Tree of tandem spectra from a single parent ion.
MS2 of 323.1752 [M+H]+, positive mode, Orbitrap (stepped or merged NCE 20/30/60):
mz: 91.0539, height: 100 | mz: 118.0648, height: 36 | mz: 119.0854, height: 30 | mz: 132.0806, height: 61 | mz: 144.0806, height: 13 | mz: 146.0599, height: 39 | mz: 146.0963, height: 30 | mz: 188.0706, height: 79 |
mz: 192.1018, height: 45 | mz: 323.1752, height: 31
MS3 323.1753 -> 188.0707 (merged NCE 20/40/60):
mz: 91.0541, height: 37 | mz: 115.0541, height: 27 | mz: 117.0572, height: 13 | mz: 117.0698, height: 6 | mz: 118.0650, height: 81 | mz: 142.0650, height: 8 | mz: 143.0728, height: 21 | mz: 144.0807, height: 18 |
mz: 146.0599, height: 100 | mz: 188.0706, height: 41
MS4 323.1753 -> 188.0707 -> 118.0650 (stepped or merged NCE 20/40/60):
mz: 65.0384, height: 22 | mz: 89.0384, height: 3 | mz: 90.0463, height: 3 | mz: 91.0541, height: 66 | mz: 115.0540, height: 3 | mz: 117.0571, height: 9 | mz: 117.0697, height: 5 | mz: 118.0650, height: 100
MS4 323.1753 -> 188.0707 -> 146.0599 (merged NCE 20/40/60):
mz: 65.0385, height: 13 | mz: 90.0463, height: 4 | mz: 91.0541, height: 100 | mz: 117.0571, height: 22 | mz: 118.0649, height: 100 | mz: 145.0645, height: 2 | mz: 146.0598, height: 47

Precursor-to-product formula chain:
C20H23N2O2+ -(C9H13N)-> C11H10NO2+ -(C3H2O2)-> C8H8N+
C20H23N2O2+ -(C9H13N)-> C11H10NO2+ -(C2H2O)-> C9H8NO+
formula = C20H22N2O2
name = N-(2-phenylpropyl)tryptophan
smiles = CC(CNC(Cc1c[nH]c2ccccc12)C(=O)O)c1ccccc1
